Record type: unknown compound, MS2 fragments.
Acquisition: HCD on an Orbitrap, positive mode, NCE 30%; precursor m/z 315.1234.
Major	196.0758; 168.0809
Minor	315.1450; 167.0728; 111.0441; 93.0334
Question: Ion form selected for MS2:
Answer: [M+H]+
Question: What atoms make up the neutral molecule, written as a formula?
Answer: C19H14N4O
Question: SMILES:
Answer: O=C(N(c1ccccc1)c1ccccc1)n1nnc2ccccc21
Question: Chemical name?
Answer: N,N-diphenylbenzotriazole-1-carboxamide
